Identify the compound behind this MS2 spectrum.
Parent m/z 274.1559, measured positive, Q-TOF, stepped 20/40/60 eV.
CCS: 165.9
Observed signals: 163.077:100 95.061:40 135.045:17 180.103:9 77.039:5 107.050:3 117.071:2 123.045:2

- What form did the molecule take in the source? [M+H]+
- Which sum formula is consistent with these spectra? C15H19N3O2
- Resolved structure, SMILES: Cc1n[nH]cc1CNCc1cccc2c1OCCCO2
